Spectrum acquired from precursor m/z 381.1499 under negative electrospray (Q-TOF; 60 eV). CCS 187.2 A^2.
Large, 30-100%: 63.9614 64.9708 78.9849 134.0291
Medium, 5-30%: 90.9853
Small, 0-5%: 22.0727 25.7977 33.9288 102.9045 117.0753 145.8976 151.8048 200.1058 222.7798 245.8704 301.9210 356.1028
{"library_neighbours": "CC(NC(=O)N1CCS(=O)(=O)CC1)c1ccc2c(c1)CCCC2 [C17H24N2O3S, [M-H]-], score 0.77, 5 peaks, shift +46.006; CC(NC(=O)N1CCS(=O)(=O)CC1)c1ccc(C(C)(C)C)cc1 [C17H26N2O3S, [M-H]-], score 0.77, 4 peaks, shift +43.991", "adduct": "[M+HCOO]-", "candidate_formulas": "C15H18F2N6O (+2.0 ppm), C17H24N2O3S (+2.8 ppm), C20H20F4 (+4.7 ppm), C14H28N2O3S2 (-7.3 ppm); 49 CHNOPSFCl formulas within 10 ppm", "formula": "C17H24N2O3S", "smiles": "CC1(CNC(=O)N2CCS(=O)(=O)CC2)CCCc2ccccc21", "name": "N-[(1-methyl-1,2,3,4-tetrahydronaphthalen-1-yl)methyl]-1,1-dioxo-1lambda6-thiomorpholine-4-carboxamide"}
